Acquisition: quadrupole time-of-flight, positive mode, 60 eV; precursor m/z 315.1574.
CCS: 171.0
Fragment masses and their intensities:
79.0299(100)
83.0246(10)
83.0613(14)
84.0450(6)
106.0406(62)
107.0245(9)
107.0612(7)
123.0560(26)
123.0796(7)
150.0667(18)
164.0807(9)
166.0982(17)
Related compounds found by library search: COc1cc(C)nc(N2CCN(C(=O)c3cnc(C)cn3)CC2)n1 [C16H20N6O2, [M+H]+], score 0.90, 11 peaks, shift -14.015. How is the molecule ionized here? [M+H]+. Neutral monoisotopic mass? 314.1491. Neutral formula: C15H18N6O2. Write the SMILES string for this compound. COc1cc(C)nc(N2CCN(C(=O)c3cnccn3)CC2)n1.
